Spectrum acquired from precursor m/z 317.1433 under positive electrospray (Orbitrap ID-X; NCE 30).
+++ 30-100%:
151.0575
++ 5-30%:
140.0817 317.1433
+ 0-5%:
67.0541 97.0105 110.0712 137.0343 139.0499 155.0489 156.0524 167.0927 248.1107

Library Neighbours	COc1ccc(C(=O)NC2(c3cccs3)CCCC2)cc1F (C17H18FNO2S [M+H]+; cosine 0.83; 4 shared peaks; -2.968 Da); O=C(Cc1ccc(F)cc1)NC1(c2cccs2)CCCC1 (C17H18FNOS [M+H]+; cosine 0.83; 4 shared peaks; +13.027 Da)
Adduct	[M+H]+
Neutral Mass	316.1358
Candidate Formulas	C16H20N4OS (+0.8 ppm), C12H25FO6S (+1.4 ppm), C13H21FN4O2S (-2.9 ppm); 23 CHNOPSFCl formulas within 5 ppm
Formula	C16H20N4OS
Precursor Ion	C16H21N4OS+
Fragments	248.1107 C14H18NOS+; 167.0927 C7H11N4O+; 151.0575 C9H11S+
Smiles	C(=O)(N1CC(Cn2cncn2)C1)C1(c2cccs2)CCCC1
Name	(3-((1H-1,2,4-triazol-1-yl)methyl)azetidin-1-yl)(1-(thiophen-2-yl)cyclopentyl)methanone
